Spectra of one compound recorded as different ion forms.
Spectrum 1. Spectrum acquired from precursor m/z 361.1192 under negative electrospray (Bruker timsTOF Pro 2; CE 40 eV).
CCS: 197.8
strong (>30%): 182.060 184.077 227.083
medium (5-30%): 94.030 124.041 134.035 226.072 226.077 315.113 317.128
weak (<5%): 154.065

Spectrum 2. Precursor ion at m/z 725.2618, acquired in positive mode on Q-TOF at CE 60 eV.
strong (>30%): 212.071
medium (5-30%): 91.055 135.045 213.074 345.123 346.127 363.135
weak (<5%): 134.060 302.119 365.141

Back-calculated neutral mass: 362.1265 from 361.1192 as [M-H]-, 362.1273 from 725.2618 as [2M+H]+.
1. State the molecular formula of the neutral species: C21H18N2O4
2. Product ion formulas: from the [M-H]- precursor, 315.113 C20H15N2O2-, 227.083 C13H11N2O2-, 226.072 C13H10N2O2-, 184.077 C12H10NO-, 182.060 C12H8NO-
3. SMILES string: c1ccc(CNC(=O)c2cccn(Cc3ccccc3)c2=O)cc1C(=O)O
